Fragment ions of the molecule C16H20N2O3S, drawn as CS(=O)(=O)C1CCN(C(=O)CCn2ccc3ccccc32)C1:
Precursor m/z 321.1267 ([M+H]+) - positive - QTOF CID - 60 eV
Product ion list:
[77.039, 90](C6H5+) [84.045, 21](C4H6NO+) [103.055, 171] [128.050, 49](C9H6N+) [130.065, 1000](C9H8N+)
CCS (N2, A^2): 165.9
